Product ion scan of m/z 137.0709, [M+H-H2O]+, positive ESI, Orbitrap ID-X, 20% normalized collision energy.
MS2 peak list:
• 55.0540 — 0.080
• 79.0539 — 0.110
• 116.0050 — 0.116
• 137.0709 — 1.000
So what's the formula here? C7H10N2O2
Sum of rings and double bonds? 4
functional_groups: carboxylic acid, pyrazole
Give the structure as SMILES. CC(C)c1cc(C(=O)O)n[nH]1
